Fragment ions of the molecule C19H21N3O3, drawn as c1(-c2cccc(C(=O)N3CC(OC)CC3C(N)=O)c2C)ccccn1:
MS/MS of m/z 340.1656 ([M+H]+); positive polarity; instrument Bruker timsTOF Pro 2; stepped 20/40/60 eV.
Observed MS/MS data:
strong (>30%): 167.074 [C12H9N+] 196.076 [C13H10NO+]
medium (5-30%): 168.081 [C12H10N+] 295.145 [C18H19N2O2+]
weak (<5%): 166.066 [C12H8N+] 340.166 [C19H22N3O3+]
